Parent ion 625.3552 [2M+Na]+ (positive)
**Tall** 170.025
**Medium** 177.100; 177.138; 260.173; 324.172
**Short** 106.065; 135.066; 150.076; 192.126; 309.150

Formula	C14H27N3O2S
Fragments	260.173 C13H23N3NaO+, 177.100 C8H14N2NaO+, 170.025 C5H9NNaO2S+
Smiles	CC(CS(C)=O)NC(=O)N1CCC(CN2CCCC2)C1
Instrument	Bruker timsTOF Pro 2
Collision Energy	60 eV
Ccs	256.8
